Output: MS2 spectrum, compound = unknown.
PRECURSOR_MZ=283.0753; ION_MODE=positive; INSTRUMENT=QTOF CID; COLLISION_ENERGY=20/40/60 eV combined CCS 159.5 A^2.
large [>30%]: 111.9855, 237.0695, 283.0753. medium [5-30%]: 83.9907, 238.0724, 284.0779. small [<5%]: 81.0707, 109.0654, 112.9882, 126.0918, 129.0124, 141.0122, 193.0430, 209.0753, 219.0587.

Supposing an [M+H]+ ion, M works out to 283.0753 - 1.0073 = 282.0680 Da.
Elemental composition C12H14N2O4S (+2.1 ppm, RDBE 7), picked from 45 formulas within 10 ppm.
Key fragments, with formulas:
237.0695 C11H13N2O2S+, loss of formic acid (or H2O + CO) (CH2O2)
111.9855 C4H2NOS+, loss of C8H13NO3
83.9907 C3H2NS+, loss of C9H13NO4
Annotation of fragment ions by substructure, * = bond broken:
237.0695 *C12CCOCC1CN(C(=O)c1cscn1)C2
111.9855 *C(=O)c1cscn1
83.9907 *c1cscn1
Compound: O=C(c1cscn1)N1CC2COCCC2(C(=O)O)C1; Formula: C12H14N2O4S
